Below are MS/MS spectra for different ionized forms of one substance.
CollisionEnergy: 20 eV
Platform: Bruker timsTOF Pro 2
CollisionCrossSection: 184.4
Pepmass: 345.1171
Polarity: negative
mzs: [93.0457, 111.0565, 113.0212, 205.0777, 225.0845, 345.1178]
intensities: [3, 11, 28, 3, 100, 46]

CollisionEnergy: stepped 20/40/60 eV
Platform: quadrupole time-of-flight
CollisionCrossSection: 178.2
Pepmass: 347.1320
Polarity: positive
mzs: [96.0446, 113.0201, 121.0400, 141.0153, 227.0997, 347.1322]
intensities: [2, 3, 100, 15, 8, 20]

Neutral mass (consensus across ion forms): 346.1244 from 345.1171 as [M-H]-; 346.1247 from 347.1320 as [M+H]+
Q: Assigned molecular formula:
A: C17H16F2N4O2
Q: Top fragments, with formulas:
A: from the [M+H]+ precursor, 227.0997 C11H13F2N2O+, 141.0153 C7H3F2O+, 121.0400 C6H5N2O+
Q: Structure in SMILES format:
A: O=C(Nc1ccncc1)N1CCN(C(=O)c2ccc(F)cc2F)CC1
Q: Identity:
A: 4-(2,4-difluorobenzoyl)-N-(pyridin-4-yl)piperazine-1-carboxamide
